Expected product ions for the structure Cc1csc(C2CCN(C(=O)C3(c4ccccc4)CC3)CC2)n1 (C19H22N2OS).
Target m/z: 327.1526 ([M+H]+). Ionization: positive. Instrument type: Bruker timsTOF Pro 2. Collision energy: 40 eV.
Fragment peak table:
high (over 30%) | 117.0708 [C9H9+]
mid (5 to 30%) | 91.0549 [C7H7+], 115.0551 [C9H7+]
